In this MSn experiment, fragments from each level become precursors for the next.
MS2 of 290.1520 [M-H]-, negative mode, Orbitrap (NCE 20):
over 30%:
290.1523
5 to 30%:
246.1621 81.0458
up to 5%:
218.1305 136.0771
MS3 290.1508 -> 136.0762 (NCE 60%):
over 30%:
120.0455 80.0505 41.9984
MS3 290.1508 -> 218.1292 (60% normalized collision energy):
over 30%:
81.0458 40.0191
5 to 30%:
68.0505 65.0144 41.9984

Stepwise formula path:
C15H20N3O3- -(C7H10N2O2)-> C8H10NO-
C15H20N3O3- -(C3H4O2)-> C12H16N3O-
1. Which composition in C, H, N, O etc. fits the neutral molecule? C15H21N3O3
2. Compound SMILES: CCn1nc(C)cc1C(=O)N1CCC2(CC1)CC2C(=O)O
